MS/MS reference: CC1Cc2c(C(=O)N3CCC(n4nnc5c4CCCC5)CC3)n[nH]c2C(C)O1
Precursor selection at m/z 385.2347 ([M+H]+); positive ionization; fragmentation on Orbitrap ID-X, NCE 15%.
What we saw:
peak_list = [(136.1120, 26), (162.1277, 14), (197.0921, 17), (208.1082, 16, "C10H14N3O2+"), (262.1552, 52, "C14H20N3O2+"), (274.1555, 9), (357.2283, 34), (385.2346, 100, "C20H29N6O2+")]
